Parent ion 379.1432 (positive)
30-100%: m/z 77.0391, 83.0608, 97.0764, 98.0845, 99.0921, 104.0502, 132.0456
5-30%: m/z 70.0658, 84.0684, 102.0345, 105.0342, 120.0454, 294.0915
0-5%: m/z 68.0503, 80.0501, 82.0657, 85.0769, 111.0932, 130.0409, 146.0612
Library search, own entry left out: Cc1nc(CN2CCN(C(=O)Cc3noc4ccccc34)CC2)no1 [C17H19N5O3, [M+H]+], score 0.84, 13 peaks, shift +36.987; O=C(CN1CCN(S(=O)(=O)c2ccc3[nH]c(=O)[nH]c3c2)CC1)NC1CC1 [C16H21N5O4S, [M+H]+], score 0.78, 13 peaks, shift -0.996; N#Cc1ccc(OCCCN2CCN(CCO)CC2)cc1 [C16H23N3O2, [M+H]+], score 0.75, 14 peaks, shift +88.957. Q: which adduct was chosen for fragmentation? [M+H]+. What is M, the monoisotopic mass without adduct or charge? 378.1362. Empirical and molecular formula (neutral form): C17H22N4O4S. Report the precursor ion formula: C17H23N4O4S+. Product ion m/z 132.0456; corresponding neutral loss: C9H17N3O3S. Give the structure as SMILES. C1CN(S(=O)(=O)Cc2noc3ccccc23)CCN1CC(=O)NC1CC1. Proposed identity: 2-{4-[(1,2-benzoxazol-3-yl)methanesulfonyl]piperazin-1-yl}-N-cyclopropylacetamide. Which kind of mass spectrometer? Bruker timsTOF Pro 2. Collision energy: 60 eV. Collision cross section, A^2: 190.8.
